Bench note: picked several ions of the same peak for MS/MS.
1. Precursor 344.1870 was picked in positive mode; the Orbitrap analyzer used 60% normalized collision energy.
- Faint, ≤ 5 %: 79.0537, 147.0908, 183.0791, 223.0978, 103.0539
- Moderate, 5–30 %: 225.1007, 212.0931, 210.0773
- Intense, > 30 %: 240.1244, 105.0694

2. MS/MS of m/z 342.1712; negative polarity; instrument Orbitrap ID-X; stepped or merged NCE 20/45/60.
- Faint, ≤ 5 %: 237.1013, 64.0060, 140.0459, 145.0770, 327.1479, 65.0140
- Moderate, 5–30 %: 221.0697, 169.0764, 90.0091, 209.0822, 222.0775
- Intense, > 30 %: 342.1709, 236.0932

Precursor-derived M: 343.1797 from 344.1870 as [M+H]+, 343.1785 from 342.1712 as [M-H]-.
FORMULA	C21H21N5
FRAGMENTS	from the [M-H]- precursor, 237.1013 C13H11N5-, 236.0932 C13H10N5-, 222.0775 C12H8N5-, 221.0697 C12H7N5-, 209.0822 C12H9N4-
SMILES	CCc1ccc(Nc2ncnc3c2cnn3Cc2ccc(C)cc2)cc1
